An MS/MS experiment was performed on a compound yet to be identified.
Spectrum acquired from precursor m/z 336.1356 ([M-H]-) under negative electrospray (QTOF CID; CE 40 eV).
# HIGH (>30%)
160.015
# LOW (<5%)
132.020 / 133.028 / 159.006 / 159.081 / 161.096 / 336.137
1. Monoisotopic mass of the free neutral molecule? 337.1426
2. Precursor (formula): C19H18N3O3-
3. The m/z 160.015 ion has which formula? C7H2N3O2-
4. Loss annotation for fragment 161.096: C8H5N3O2
5. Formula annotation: C19H19N3O3
6. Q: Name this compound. N-(5-cyano-6-methoxypyridin-3-yl)-4-phenyloxane-4-carboxamide
7. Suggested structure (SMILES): COc1ncc(NC(=O)C2(c3ccccc3)CCOCC2)cc1C#N
